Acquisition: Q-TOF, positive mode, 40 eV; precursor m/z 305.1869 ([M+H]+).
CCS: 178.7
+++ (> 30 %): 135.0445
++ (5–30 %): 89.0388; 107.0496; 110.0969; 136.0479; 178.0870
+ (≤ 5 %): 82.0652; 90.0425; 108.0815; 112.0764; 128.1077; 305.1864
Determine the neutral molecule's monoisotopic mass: 304.1787
Annotation, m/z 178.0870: C10H12NO2+
Name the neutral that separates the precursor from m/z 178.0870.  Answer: C7H13NO
Give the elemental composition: C17H24N2O3
Rings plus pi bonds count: 7
Annotated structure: CCN1CCC2OCCN(C(=O)c3cccc(CO)c3)C2C1
